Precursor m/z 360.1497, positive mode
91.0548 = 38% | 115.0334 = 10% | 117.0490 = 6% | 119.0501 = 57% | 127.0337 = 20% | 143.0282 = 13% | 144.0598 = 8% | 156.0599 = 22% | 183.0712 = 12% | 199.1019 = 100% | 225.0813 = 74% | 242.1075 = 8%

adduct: [M+H]+
neutral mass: 359.1416
candidate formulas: C14H22FN5O3S (-0.9 ppm), C17H21N5O2S (+2.3 ppm), C10H21F3N7O2P (-6.2 ppm); 71 CHNOPSFCl formulas within 10 ppm
formula: C17H21N5O2S
precursor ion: C17H22N5O2S+
groups: urea, benzene ring, piperazine
smiles: C(C)c1nsc(N2CCN(C(=O)NC3COc4ccccc43)CC2)n1
name: N-(2,3-dihydro-1-benzofuran-3-yl)-4-(3-ethyl-1,2,4-thiadiazol-5-yl)piperazine-1-carboxamide
instrument: Bruker timsTOF Pro 2
collision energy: 40 eV
ccs: 179.1
